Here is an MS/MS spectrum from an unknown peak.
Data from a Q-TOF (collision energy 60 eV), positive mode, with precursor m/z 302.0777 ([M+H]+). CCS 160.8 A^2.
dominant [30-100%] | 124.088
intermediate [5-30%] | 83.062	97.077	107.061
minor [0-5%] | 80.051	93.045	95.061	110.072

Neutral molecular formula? C12H13F2N3O2S. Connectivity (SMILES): Cc1nn(C)c(NS(=O)(=O)c2cc(F)ccc2F)c1C.
